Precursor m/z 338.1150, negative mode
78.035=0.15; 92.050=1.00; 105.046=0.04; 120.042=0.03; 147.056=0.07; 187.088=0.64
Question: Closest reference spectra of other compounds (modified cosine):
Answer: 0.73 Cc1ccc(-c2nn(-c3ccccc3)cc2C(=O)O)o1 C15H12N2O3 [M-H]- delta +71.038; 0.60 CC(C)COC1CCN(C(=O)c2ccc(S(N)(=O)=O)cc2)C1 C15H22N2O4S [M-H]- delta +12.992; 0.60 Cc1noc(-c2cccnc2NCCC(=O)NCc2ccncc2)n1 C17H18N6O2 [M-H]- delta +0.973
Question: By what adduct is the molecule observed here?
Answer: [M-H]-
Question: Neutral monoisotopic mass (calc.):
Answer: 339.1219
Question: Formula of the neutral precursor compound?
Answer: C18H17N3O4
Question: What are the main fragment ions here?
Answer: 187.088 C11H11N2O-, 92.050 C6H6N-, 78.035 C5H4N-
Question: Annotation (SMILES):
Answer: CC1CC(NC(=O)c2ccc(C(=O)O)nc2)C(=O)N1c1ccccc1
Question: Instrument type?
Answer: Bruker timsTOF Pro 2
Question: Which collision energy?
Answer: 40 eV
Question: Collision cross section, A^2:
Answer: 194.1
